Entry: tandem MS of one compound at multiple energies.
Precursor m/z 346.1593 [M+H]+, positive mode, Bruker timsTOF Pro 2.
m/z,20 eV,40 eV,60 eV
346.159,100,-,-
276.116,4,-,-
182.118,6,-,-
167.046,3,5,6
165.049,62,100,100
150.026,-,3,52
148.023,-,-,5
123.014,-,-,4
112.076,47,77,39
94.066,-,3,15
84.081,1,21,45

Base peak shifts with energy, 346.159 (C18H24N3O2S+) first, then 165.049 (C8H9N2S+) at the top of the ramp.
Exercise: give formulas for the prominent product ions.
165.049 C8H9N2S+; 150.026 C7H6N2S+; 112.076 C6H10NO+; 94.066 C6H8N+; 84.081 C5H10N+
Molecular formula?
C18H23N3O2S
Suggested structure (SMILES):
CCCC(=O)N1CCC(C(=O)N=c2sc3ccccc3n2C)CC1
